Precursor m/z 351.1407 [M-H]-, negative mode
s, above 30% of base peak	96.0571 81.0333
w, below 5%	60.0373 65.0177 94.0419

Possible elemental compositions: C15H21FN6OS (-0.5 ppm), C17H25ClN4S (-2.5 ppm), C14H20N6O5 (-4.4 ppm), C14H22F2N2O6 (+9.6 ppm); 66 CHNOPSFCl formulas within 10 ppm
MolecularFormula: C15H21FN6OS
What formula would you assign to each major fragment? 96.0571 C4H6N3-, 60.0373 C3H5F-
Assigned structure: Cc1nc(CN2CC(F)CC2CNC(=O)Nc2ccnn2C)cs1
Which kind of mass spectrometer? Bruker timsTOF Pro 2
Which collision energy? 60 eV
CCS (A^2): 195.5
